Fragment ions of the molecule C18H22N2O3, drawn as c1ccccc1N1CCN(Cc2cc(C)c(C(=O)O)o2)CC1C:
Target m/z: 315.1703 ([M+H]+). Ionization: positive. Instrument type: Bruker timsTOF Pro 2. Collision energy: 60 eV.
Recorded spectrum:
HIGH [above 30% of base peak]	134.0973 [C9H12N+]
MID [5-30%]	139.0397 [C7H7O3+]; 132.0821 [C9H10N+]; 120.0814 [C8H10N+]; 119.0736 [C8H9N+]; 118.0659 [C8H8N+]; 111.0451 [C6H7O2+]; 106.0662 [C7H8N+]; 104.0501 [C7H6N+]; 93.0340 [C6H5O+]; 83.0499 [C5H7O+]; 77.0397 [C6H5+]
LOW [below 5%]	161.1086 [C10H13N2+]; 160.1004 [C10H12N2+]; 91.0553 [C7H7+]; 79.0555 [C6H7+]
